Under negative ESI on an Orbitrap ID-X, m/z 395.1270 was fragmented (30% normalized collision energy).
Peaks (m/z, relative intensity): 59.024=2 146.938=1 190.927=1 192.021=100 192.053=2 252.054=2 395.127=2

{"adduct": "[M-H]-", "formula": "C21H21ClN4O2", "groups": "lactam; urea; benzene ring; indole; aryl chloride", "smiles": "Cc1cc2cc(CNC(=O)NC3CC(=O)N(c4ccc(Cl)cc4)C3)ccc2[nH]1"}
